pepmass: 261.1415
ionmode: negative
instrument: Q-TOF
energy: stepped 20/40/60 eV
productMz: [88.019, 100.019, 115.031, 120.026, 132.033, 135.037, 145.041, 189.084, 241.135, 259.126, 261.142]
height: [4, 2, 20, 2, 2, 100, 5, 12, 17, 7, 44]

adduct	[M-H]-
neutral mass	262.1481
candidate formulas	C15H19FN2O (+2.4 ppm), C14H24ClFO (-4.6 ppm), C8H16F2N8 (+8.3 ppm); 10 CHNOPSFCl formulas within 10 ppm
formula	C15H19FN2O
smiles	C1CC1(CNc1ccc(C#N)cc1F)C(O)C(C)C
